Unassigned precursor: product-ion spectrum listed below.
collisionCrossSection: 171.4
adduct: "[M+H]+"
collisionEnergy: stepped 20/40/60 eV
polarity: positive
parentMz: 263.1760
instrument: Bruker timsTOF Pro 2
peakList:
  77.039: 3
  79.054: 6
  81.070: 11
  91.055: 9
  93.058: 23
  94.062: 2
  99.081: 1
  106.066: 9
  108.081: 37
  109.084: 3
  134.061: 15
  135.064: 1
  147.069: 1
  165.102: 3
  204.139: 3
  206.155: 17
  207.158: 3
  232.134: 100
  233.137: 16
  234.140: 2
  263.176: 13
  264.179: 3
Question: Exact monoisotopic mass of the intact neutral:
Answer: 262.1681
Question: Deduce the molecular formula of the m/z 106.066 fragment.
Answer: C7H8N+
Question: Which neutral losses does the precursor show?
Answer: CH5N (methylamine) to 232.134
Question: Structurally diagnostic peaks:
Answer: 77.039 = phenyl
Question: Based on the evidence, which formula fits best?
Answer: C15H22N2O2
Question: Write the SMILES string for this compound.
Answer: CNC(=O)c1cccc(NC(=O)CCC(C)C)c1C
Question: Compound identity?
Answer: N,2-dimethyl-3-(4-methylpentanamido)benzamide
